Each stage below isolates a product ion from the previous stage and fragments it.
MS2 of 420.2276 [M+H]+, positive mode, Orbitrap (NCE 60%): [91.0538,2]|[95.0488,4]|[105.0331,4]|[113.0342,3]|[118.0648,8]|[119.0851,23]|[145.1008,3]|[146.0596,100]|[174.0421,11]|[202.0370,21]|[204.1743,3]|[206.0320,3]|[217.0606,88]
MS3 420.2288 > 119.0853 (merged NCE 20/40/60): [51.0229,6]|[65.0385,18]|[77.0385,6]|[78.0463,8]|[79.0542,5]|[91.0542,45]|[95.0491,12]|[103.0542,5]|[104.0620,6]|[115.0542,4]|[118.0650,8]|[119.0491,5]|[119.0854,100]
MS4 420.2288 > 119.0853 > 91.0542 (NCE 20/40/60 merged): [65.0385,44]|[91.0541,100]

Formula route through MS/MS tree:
C25H30N3O3+ -(C16H19N3O3)-> C9H11+ -(C2H4)-> C7H7+
- Molecular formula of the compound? C25H29N3O3
- Structure, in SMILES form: Cc1ccc(CC2CCN(C(=O)c3ccc(C4(C)NC(=O)NC4=O)cc3)CC2)cc1C
